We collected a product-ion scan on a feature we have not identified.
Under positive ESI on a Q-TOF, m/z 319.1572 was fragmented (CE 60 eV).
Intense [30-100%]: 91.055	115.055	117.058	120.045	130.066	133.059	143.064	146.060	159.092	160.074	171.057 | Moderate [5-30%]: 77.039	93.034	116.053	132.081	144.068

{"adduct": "[M+H]+", "formula": "C16H19FN4O2", "smiles": "COc1ccccc1-n1nccc1CN1CC(F)CC1C(N)=O"}
